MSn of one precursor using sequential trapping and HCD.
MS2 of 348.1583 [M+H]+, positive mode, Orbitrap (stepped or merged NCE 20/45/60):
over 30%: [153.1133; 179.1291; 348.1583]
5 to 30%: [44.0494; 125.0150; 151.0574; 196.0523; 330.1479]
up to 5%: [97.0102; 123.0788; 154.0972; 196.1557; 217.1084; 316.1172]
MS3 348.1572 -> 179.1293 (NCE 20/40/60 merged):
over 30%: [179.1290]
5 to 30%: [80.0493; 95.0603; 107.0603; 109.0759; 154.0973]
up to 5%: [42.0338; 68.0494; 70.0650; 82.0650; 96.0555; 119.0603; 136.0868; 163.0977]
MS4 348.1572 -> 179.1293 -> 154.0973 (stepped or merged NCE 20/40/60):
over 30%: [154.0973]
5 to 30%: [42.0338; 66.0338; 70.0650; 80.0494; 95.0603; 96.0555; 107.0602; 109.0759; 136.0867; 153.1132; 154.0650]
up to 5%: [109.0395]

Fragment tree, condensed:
C17H23ClN5O+ -(C8H8ClNO)-> C9H15N4+
1. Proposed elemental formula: C17H22ClN5O
2. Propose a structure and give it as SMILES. Cc1cc(N(C)C)nc(NCCNC(=O)Cc2ccc(Cl)cc2)n1
